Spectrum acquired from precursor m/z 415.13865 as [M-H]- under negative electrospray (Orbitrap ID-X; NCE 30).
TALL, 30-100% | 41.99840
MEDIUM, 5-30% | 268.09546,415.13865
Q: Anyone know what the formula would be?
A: C21H19F3N4O2
Q: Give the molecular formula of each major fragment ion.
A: 268.09546 C14H13F3NO-; 41.99840 CNO-
Q: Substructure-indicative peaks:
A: 41.99840 = cyanate
Q: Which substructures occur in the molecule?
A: amide, benzene ring, pyridine, trifluoromethyl
Q: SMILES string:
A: O=C(NC1(c2nc(-c3ccncc3)no2)CCCCC1)c1ccc(C(F)(F)F)cc1
Q: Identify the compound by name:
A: N-{1-[3-(pyridin-4-yl)-1,2,4-oxadiazol-5-yl]cyclohexyl}-4-(trifluoromethyl)benzamide
